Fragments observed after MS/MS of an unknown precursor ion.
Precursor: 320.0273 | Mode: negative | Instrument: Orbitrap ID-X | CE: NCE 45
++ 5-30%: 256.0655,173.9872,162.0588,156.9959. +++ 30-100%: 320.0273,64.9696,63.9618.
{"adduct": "[M-H]-", "formula": "C13H17Cl2NO2S", "smiles": "Cc1cc(Cl)c(Cl)cc1S(=O)(=O)NC1CCCCC1"}
